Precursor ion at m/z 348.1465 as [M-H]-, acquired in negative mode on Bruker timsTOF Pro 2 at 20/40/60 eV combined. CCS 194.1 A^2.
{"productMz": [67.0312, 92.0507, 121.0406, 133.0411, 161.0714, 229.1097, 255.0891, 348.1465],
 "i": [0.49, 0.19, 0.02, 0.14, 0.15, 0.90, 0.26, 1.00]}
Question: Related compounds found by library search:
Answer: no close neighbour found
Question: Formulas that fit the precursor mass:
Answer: C19H19N5O2 (-0.3 ppm), C15H28Cl2F3N (-3.8 ppm), C16H25F2NO3S (+4.2 ppm), C13H27ClF3N3S (-8.2 ppm); 50 CHNOPSFCl formulas within 10 ppm
Question: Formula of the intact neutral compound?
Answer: C19H19N5O2
Question: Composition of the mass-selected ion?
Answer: C19H18N5O2-
Question: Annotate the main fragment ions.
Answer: 255.0891 C13H11N4O2-, 229.1097 C12H13N4O-, 67.0312 C3H3N2-
Question: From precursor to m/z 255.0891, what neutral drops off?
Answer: C6H7N
Question: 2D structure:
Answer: O=C(CCn1cccn1)Nc1ccc(NC(=O)Nc2ccccc2)cc1
Question: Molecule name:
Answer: N-{4-[(phenylcarbamoyl)amino]phenyl}-3-(1H-pyrazol-1-yl)propanamide
